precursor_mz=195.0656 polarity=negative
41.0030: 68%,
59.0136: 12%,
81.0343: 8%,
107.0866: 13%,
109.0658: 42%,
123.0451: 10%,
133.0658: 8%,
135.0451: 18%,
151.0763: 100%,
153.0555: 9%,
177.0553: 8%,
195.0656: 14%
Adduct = [M-H]-
Formula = C10H12O4
Class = Pyranones and derivatives
Smiles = Cc1oc(=O)ccc1CCCC(=O)O
Instrument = Orbitrap ID-X
Collision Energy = merged NCE 20/30/60
